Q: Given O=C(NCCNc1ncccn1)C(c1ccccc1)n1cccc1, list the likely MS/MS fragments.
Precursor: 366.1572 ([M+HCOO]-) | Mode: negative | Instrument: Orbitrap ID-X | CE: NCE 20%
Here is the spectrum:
41.9981  11% CNO-, 44.9977  100%, 156.0812  74% C11H10N-, 163.0618  91% C7H7N4O-, 320.1508  83% C18H18N5O-
